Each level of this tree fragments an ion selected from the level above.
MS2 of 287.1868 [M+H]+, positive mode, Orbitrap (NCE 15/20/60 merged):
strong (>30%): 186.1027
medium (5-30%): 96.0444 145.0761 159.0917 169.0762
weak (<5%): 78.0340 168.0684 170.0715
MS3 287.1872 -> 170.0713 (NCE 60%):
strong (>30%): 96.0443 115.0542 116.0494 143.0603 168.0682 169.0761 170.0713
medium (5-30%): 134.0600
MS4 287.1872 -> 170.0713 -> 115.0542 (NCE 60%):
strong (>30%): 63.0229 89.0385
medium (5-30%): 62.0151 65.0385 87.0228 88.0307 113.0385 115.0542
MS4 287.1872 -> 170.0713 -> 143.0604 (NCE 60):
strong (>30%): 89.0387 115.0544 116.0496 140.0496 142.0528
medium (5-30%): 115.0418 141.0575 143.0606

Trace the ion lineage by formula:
C16H23N4O+ -(C6H15NO)-> C10H8N3+ -(CHN3)-> C9H7+
C16H23N4O+ -(C6H15NO)-> C10H8N3+ -(CHN)-> C9H7N2+
- Formula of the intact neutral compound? C16H22N4O
- Which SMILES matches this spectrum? Cc1nn(-c2ccccn2)c(C)c1CNCC1CCCO1
